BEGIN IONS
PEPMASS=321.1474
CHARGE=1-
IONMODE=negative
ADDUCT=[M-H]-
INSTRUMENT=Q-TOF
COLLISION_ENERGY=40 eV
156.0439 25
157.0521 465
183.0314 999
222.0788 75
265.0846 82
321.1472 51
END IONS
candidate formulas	C17H18N6O (+1.5 ppm), C15H28FO2PS (+4.7 ppm), C13H26N2O5S (-4.9 ppm); 40 CHNOPSFCl formulas within 10 ppm
formula	C17H18N6O
smiles	CCC(C)n1nc(C(=O)Nc2nc3cc(C#N)ccc3[nH]2)cc1C
name	1-(butan-2-yl)-N-(5-cyano-1H-1,3-benzodiazol-2-yl)-5-methyl-1H-pyrazole-3-carboxamide
